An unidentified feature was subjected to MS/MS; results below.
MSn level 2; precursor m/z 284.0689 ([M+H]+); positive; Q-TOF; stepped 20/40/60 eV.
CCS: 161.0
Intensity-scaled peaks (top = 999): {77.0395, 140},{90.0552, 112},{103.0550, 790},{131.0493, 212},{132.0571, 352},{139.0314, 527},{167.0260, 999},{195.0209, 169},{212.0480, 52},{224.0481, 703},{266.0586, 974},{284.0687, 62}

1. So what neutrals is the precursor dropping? H2O (water) to 266.0586
2. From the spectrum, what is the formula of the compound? C13H14ClNO4
3. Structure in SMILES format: O=C(O)CCNC(=O)C1COc2ccc(Cl)cc2C1
